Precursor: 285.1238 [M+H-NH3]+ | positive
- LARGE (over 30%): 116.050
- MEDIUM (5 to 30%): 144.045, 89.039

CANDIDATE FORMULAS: C9H25ClN5O2P (-1.2 ppm), C16H19N3O3 (+1.4 ppm), C11H25F2N3S2 (-9.0 ppm), C14H18F3N3O (+9.5 ppm); 31 CHNOPSFCl formulas within 10 ppm
FORMULA: C16H19N3O3
GROUPS: amide; benzene ring; indole
SMILES: c1c[nH]c2cc(C(=O)NCC3(C(N)=O)CCOCC3)ccc12
NAME: N-[(4-carbamoyloxan-4-yl)methyl]-1H-indole-6-carboxamide
INSTRUMENT: Bruker timsTOF Pro 2
COLLISION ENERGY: 60 eV
CCS: 165.8
